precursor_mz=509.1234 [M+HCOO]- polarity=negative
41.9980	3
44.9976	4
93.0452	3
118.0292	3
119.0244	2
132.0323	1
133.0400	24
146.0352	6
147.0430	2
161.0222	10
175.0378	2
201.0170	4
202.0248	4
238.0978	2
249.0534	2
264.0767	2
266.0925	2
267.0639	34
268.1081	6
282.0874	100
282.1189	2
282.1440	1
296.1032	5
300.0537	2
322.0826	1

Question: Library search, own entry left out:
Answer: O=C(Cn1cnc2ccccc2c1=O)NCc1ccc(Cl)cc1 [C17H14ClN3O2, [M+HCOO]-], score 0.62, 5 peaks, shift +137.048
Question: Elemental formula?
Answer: C24H21ClN4O4
Question: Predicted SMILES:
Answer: COc1ccc(Cn2c(=O)c3ncccc3n(CC(=O)NCc3ccccc3Cl)c2=O)cc1
Question: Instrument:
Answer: Orbitrap ID-X
Question: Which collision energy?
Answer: NCE 60
